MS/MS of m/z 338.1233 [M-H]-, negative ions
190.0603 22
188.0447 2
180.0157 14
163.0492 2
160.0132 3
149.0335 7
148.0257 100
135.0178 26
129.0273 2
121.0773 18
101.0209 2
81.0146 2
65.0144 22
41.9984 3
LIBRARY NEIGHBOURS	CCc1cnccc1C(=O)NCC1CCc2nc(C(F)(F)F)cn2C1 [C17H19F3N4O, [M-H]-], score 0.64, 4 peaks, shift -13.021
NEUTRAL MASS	339.1307
FORMULA	C15H16F3N5O
FRAGMENTS	190.0603 C7H7F3N3-, 135.0178 C4H2F3N2-, 65.0144 C3HN2-
RDBE	9
GROUPS	urea; pyridine; pyrazole; trifluoromethyl
SMILES	Cc1cc(NC(=O)N2CCn3nc(C(F)(F)F)cc3C2)cc(C)n1
INSTRUMENT	Orbitrap ID-X
COLLISION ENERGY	NCE 60
